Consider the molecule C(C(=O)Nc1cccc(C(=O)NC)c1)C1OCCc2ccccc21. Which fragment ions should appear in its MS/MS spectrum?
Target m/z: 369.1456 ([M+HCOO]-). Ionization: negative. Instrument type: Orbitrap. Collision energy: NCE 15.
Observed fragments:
44.9977	14
149.0717	4	C8H9N2O-
191.0820	7	C10H11N2O2-
323.1395	100	C19H19N2O3-
